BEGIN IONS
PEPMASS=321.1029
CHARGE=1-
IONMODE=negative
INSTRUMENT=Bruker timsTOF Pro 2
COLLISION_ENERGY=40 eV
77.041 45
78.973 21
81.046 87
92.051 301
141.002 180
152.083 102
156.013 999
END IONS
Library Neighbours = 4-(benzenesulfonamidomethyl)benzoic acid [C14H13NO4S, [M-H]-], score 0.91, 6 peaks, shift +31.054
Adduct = [M-H]-
Neutral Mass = 322.1100
Formula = C14H18N4O3S
Smiles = Cn1cc(CNC(=O)CCNS(=O)(=O)c2ccccc2)cn1
